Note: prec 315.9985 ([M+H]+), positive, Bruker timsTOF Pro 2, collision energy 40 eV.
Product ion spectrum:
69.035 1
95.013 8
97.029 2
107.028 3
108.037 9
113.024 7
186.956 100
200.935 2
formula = C12H11BrFNO3
groups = carboxylic acid; amide; benzene ring; aryl fluoride; aryl bromide
smiles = O=C(O)C1(C(=O)NCc2cc(F)ccc2Br)CC1
